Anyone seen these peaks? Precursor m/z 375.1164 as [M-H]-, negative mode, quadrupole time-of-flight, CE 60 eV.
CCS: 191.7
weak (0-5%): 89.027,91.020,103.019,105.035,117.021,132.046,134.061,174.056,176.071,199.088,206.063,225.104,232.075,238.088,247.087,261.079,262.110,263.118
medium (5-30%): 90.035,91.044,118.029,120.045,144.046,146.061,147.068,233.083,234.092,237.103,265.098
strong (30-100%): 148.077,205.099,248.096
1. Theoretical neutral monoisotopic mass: 376.1235
2. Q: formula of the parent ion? C19H17F2N2O4-
3. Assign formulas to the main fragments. 265.098 C16H13N2O2-; 237.103 C15H13N2O-; 205.099 C11H13N2O2-; 148.077 C9H10NO-; 146.061 C9H8NO-; 120.045 C7H6NO-; 118.029 C7H4NO-; 90.035 C6H4N-
4. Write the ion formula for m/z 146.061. C9H8NO-
5. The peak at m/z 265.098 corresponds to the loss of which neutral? C3H4F2O2
6. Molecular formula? C19H18F2N2O4
7. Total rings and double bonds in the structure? 11
8. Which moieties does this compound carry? amide, benzene ring, pyridine
9. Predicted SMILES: c1(=O)[nH]c2c(cc1C(=O)N(C)Cc1ccc3c(c1)OC(F)(F)O3)CCCC2
